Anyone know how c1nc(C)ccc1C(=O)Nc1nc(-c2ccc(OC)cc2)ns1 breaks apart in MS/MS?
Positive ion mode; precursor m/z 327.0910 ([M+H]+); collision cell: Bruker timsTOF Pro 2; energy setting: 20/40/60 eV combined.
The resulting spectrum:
- tall (over 30%): 93.0576	119.0609	162.0668	194.0389	327.0920
- medium (5 to 30%): 92.0501	120.0445	167.0282
